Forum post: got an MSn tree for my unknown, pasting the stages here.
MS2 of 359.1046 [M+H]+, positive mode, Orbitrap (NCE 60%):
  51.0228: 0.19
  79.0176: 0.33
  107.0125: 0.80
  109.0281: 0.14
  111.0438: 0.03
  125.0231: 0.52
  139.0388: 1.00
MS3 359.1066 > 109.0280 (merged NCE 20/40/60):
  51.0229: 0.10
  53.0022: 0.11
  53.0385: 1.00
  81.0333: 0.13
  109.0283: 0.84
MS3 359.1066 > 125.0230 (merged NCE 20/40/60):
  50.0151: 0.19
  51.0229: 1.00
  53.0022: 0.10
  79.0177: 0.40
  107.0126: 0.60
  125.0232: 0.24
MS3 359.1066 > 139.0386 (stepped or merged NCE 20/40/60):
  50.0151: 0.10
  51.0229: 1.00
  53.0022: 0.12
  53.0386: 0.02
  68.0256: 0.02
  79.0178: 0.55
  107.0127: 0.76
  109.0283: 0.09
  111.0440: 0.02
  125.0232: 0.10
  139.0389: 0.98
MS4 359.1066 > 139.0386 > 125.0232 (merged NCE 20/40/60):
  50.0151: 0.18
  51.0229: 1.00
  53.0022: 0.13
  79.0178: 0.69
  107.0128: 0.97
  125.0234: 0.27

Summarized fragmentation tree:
C18H19N2O4S+ -(C12H14N2O2S)-> C6H5O2+
C18H19N2O4S+ -(C12H14N2OS)-> C6H5O3+
C18H19N2O4S+ -(C11H12N2OS)-> C7H7O3+ -(CH2)-> C6H5O3+
Assigned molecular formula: C18H18N2O4S
Translate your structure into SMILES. s1c2c(c3c(=O)n(Cc4cc(C(=O)OC)co4)cnc13)CCC(C)C2
